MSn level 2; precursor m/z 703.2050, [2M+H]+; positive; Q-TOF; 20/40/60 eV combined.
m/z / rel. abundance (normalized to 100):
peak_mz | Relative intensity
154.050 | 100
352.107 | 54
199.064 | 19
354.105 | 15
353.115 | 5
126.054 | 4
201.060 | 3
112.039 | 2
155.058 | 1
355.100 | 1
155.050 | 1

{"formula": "C16H18ClN3O4", "fragments": "352.107 C16H19ClN3O4+; 154.050 C7H8NO3+", "smiles": "CCC(=O)Nc1ccc(Cl)c(NC(=O)CCN2C(=O)CCC2=O)c1"}
